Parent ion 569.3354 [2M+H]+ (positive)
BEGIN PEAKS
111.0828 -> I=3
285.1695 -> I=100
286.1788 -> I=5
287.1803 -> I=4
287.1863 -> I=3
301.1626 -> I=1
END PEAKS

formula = C16H20N4O
precursor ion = C32H41N8O2+
fragments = 285.1695 C16H21N4O+
rdbe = 9
smiles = CN(C(=O)c1cnccc1C#N)C1CC2CCC(C1)N2C
instrument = Bruker timsTOF Pro 2
collision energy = 20 eV
ccs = 235.5
